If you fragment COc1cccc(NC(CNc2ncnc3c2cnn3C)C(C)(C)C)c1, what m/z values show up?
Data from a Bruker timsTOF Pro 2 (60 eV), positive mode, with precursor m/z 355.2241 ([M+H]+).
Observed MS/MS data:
Ion m/z,norm. int.,Ion
77.0385,12,C6H5+
108.0573,37,
121.0527,19,C5H5N4+
133.0513,100,C6H5N4+
136.0762,91,C8H10NO+
150.0779,23,C6H8N5+
162.0780,68,C7H8N5+
176.0933,11,C8H10N5+
